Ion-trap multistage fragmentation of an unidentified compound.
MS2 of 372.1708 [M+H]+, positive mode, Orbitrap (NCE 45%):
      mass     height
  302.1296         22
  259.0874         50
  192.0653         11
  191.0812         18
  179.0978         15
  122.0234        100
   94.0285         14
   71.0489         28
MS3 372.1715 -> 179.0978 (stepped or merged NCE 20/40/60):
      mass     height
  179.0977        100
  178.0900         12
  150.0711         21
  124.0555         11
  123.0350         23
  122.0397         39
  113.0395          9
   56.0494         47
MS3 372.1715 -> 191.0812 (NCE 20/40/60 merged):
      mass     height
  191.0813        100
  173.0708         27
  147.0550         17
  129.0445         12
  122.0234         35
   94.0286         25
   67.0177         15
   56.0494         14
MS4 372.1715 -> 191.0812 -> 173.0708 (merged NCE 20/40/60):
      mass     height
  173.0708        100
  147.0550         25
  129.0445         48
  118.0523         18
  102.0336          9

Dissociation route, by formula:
C20H23FN3O3+ -(C10H11NO3)-> C10H12FN2+
C20H23FN3O3+ -(C10H12FNO)-> C10H11N2O2+ -(H2O)-> C10H9N2O+
- What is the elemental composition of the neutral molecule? C20H22FN3O3
- Translate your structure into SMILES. O(c1cc(C(=O)N2CCN(c3ccc(F)cc3)CC2)ccn1)C1CCOC1
